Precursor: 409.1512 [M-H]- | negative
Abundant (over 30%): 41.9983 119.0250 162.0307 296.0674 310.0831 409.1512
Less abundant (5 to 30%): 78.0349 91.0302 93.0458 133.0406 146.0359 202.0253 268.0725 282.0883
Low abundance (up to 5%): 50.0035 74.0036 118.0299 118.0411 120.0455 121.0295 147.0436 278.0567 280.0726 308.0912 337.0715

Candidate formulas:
C16H28ClF5N2S (+0.7 ppm), C21H22N4O5 (-1.3 ppm), C18H23FN4O6 (-4.1 ppm); 75 CHNOPSFCl formulas within 5 ppm
Give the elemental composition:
C21H22N4O5
Precursor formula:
C21H21N4O5-
Moieties:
amide; benzene ring; pyridine; pyrimidine
Enter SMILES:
CC(C)(C)NC(=O)Cn1c(=O)n(Cc2ccc3c(c2)OCO3)c(=O)c2ncccc21
Instrument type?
Orbitrap ID-X, MSn scans merged into one pseudo-MS2
Energy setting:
merged NCE 20/30/40/60
